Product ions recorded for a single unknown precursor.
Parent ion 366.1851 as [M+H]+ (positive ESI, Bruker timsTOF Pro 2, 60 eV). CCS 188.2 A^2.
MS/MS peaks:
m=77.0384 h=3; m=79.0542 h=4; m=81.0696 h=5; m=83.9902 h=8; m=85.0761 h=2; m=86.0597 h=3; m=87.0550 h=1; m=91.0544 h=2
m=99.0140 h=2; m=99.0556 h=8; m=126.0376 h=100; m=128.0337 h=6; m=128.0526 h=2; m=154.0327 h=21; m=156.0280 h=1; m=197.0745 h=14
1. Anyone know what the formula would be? C18H27N3O3S
2. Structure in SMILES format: CCCc1ncc(C(=O)N2CCN(C(C)=O)C3(CCOCC3)CC2)s1
